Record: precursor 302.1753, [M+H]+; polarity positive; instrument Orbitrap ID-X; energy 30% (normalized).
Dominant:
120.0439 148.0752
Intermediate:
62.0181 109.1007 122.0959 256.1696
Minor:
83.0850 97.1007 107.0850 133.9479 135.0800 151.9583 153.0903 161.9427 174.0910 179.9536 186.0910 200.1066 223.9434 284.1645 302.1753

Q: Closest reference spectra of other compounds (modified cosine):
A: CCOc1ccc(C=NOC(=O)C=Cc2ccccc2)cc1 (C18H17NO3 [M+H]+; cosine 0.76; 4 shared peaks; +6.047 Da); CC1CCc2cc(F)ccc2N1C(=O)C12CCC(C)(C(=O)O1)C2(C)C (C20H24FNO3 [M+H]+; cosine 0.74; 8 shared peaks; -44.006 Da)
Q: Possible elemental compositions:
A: C9H25FN5O3P (+0.4 ppm), C18H23NO3 (+0.8 ppm), C15H24FNO4 (-3.0 ppm), C13H24ClN5O (+3.6 ppm); 10 CHNOPSFCl formulas within 5 ppm
Q: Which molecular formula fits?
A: C18H23NO3
Q: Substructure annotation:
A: lactone; amide; benzene ring
Q: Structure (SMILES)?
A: CCN(C(=O)C12CCC(C)(C(=O)O1)C2(C)C)c1ccccc1
